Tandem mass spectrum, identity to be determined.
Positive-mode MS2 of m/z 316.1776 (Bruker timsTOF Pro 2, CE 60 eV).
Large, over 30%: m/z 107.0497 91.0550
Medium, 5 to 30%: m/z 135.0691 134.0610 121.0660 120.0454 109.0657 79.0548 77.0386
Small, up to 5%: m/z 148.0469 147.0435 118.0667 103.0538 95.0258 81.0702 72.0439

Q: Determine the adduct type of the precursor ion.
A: [M+H]+
Q: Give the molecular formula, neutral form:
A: C16H21N5O2
Q: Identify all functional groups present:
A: amide; secondary amine; benzene ring
Q: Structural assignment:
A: CNC(=O)COc1ccccc1CNC1CCc2ncnn2C1
